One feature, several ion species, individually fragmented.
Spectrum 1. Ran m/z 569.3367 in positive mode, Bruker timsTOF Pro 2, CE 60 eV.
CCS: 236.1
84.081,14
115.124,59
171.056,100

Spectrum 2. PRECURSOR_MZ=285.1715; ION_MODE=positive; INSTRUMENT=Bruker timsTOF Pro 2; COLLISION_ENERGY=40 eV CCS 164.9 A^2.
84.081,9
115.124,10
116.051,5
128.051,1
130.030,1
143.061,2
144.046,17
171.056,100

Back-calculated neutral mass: 284.1647 from 569.3367 as [2M+H]+, 284.1642 from 285.1715 as [M+H]+.
FORMULA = C16H20N4O
FRAGMENTS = from the [2M+H]+ precursor, 171.056 C10H7N2O+, 115.124 C6H15N2+, 84.081 C5H10N+
SMILES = CNCC1CCN(C(=O)c2c[nH]nc2-c2ccccc2)C1
NAME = methyl({[1-(3-phenyl-1H-pyrazole-4-carbonyl)pyrrolidin-3-yl]methyl})amine
